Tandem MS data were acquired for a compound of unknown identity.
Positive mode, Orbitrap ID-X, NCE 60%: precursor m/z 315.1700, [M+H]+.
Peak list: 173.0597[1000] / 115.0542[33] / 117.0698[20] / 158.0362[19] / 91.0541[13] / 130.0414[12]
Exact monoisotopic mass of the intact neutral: 314.1630. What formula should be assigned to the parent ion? C18H23N2O3+. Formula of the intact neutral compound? C18H22N2O3. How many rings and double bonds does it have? 9. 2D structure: CCc1ccc2occ(C(=O)N3CCCCC3C(=O)NC)c2c1.
